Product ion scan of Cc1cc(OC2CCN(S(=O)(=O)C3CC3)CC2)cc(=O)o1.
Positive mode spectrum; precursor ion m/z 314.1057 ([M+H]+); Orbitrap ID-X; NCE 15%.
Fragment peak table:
188.0736|100.0 "C8H14NO2S+"
134.0266|29.3 "C4H8NO2S+"
127.0385|27.8 "C6H7O3+"
314.1061|12.5 "C14H20NO5S+"
79.0208|5.8 "C2H7OS+"
124.1116|2.8
